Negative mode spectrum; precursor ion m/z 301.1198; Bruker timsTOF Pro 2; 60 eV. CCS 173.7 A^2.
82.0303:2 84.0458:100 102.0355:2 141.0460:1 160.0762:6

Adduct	[M-H]-
Neutral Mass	302.1267
Formula	C16H18N2O4
Smiles	O=C(O)C1CCN(C(=O)c2cccc(N3CCCC3=O)c2)C1
Name	1-[3-(2-oxopyrrolidin-1-yl)benzoyl]pyrrolidine-3-carboxylic acid
